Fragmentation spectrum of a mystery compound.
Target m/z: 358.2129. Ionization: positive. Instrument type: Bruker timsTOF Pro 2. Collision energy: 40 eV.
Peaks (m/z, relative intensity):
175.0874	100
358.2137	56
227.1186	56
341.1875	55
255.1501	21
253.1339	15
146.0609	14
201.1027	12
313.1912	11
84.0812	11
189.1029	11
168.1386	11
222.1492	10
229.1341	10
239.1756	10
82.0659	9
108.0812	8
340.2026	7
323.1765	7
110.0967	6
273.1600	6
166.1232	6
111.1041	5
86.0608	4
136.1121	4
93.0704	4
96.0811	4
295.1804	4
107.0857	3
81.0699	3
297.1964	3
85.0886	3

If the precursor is [M+H]+, then M = 358.2129 - 1.0073 = 357.2056 Da.
Only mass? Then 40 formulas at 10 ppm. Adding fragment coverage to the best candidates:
C11H29FN7O3P +0.8 ppm, 94%
C20H27N3O3 +1.1 ppm, 98%
C13H24FN9O2 +5.4 ppm, 83%
The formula C20H27N3O3 best accounts for the observed fragments, at +1.1 ppm and RDBE 9.
Explaining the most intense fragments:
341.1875 C20H25N2O3+, loss of ammonia (H3N)
313.1912 C19H25N2O2+, loss of formamide (or NH3 + CO) (CH3NO)
255.1501 C16H19N2O+, loss of C4H9NO2
253.1339 C16H17N2O+, loss of C4H11NO2
227.1186 C14H15N2O+, loss of C6H13NO2
201.1027 C12H13N2O+, loss of C8H15NO2
175.0874 C10H11N2O+, loss of C10H17NO2
146.0609 C9H8NO+, loss of C11H20N2O2
84.0812 C5H10N+, loss of C15H18N2O3; tetrahydropyridinium (piperidine type)
Annotation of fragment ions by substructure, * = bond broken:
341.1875 *C(=O)C1CCOC1CC1CCN(CCOc2cccc(C#N)c2)CC1
313.1912 *C1CCOC1CC1CCN(CCOc2cccc(C#N)c2)CC1
255.1501 *C(*)CC1CCN(CCOc2cccc(C#N)c2)CC1
253.1339 *C(*)CC1CCN(CCOc2cccc(C#N)c2)CC1
Best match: C1CN(CCOc2cccc(C#N)c2)CCC1CC1OCCC1C(N)=O [C20H27N3O3]
